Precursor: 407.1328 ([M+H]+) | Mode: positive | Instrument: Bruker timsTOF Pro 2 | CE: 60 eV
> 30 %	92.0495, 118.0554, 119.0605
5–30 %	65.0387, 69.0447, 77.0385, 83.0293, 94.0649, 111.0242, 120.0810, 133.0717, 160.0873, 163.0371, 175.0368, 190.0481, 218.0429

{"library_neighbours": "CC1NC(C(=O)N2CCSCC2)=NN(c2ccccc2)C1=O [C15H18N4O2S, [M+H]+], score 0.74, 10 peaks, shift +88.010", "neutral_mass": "406.1253", "formula": "C19H17F3N4O3", "fragments": "218.0429 C9H7F3NO2+; 160.0873 C9H10N3+; 120.0810 C8H10N+; 119.0605 C7H7N2+; 92.0495 C6H6N+; 77.0385 C6H5+; 69.0447 C3H5N2+; 65.0387 C5H5+", "smiles": "CC1NC(C(=O)Nc2cccc(OCC(F)(F)F)c2)=NN(c2ccccc2)C1=O"}
